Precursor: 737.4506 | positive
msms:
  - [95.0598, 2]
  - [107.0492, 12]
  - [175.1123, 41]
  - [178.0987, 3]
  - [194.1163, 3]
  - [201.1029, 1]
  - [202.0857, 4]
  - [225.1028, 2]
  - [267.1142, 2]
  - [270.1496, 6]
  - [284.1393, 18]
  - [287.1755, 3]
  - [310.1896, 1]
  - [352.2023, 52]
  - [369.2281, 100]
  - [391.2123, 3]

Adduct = [2M+H]+
Formula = C21H28N4O2
Fragments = 369.2281 C21H29N4O2+, 352.2023 C21H26N3O2+, 284.1393 C16H18N3O2+, 175.1123 C12H15O+, 107.0492 C7H7O+
Smiles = Cn1cc(C2NC(=O)CCC2NCc2cccc(OC3CCCC3)c2)cn1
Instrument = Bruker timsTOF Pro 2
Collision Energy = stepped 20/40/60 eV
Ccs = 274.3
